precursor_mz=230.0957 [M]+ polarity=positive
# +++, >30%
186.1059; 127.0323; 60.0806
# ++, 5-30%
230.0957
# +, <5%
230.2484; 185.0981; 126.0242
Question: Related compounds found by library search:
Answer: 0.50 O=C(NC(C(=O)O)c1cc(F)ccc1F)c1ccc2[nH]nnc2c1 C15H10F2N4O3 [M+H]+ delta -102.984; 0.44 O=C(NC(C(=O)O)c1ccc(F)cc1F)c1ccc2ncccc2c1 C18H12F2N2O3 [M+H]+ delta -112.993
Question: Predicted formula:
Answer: C9H16N3O2S+
Question: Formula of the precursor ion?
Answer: C9H16N3O2S+
Question: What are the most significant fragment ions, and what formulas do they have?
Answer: 186.1059 C8H16N3S+; 185.0981 C8H15N3S+; 127.0323 C5H7N2S+; 60.0806 C3H10N+
Question: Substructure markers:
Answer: 60.0806 = protonated trimethylamine
Question: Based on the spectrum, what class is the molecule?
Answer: Amino acids, peptides, and analogues
Question: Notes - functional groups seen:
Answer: carboxylic acid; quaternary ammonium; imidazole
Question: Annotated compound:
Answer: trimethyl-[(2S)-1-oxidanyl-1-oxidanylidene-3-(2-sulfanylidene-1,3-dihydroimidazol-4-yl)propan-2-yl]azanium
Question: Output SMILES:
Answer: C[N+](C)(C)C(Cc1c[nH]c(=S)[nH]1)C(=O)O
Question: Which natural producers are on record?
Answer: Caenorhabditis elegans
Question: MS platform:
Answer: Orbitrap ID-X
Question: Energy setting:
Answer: 20% (normalized)
